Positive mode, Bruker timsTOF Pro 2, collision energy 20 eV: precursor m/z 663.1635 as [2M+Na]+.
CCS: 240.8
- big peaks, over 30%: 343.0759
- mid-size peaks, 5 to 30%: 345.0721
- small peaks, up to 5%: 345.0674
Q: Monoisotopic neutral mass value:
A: 320.0864
Q: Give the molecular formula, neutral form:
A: C12H20N2O4S2
